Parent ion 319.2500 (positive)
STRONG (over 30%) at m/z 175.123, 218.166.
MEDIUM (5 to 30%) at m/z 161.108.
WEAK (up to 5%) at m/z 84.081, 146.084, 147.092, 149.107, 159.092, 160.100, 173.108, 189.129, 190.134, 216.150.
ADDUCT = [M+H]+
FORMULA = C18H30N4O
FRAGMENTS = 218.166 C13H20N3+, 175.123 C11H15N2+, 161.108 C10H13N2+, 147.092 C9H11N2+
SMILES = Cc1cc(C)nc(C2CCN(C(C)C(=O)NCC(C)C)CC2)n1
INSTRUMENT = Bruker timsTOF Pro 2
COLLISION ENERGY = 40 eV
CCS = 183.1
